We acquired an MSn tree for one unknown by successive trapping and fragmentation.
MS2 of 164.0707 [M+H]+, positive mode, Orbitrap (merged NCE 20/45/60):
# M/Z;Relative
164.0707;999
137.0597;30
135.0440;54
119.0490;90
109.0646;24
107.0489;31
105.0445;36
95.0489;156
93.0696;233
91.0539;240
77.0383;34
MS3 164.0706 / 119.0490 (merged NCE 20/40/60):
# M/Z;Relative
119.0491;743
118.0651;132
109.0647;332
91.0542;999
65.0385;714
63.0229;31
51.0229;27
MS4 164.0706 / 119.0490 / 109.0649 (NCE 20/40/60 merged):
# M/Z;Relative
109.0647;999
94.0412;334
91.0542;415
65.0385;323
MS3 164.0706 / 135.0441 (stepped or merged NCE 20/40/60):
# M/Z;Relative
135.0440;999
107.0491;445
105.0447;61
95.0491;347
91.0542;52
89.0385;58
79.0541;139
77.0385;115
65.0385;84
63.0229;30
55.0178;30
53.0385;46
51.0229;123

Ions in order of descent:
C9H10NO2+, minus CH3NO gives C8H7O+
C9H10NO2+, minus CH3N gives C8H7O2+
Which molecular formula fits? C9H9NO2. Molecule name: Isoindoline-5-carboxylic acid. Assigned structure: O=C(O)c1ccc2c(c1)CNC2.
